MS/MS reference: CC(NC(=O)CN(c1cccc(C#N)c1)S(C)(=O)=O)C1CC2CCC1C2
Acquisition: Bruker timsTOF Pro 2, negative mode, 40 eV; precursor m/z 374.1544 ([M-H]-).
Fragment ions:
63.9636 29 O2S-
78.9865 94 CH3O2S-
102.0361 226 C7H4N-
129.0465 64 C8H5N2-
131.0614 276 C8H7N2-
157.0412 142 C9H5N2O-
239.1554 37 C16H19N2-
296.1782 999 C18H22N3O-
